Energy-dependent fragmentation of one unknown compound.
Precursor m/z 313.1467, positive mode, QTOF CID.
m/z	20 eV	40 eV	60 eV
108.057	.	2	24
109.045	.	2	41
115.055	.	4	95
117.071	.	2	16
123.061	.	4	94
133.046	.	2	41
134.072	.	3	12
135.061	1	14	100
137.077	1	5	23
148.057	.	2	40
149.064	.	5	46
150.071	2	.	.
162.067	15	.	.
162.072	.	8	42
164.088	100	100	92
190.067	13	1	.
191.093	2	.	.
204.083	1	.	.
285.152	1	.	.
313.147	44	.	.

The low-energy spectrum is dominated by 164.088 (C10H11FN+), the high-energy spectrum by 135.061 (C9H8F+).
{"adduct": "[M+H]+", "fragments": "164.088 C10H11FN+; 162.072 C10H9FN+; 162.067 C8H8N3O+; 149.064 C9H8FN+; 148.057 C9H7FN+; 137.077 C9H10F+; 135.061 C9H8F+; 133.046 C9H6F+", "formula": "C17H17FN4O", "smiles": "Cn1cc(-c2cc(CN3CCc4ccc(F)cc4C3)on2)cn1"}
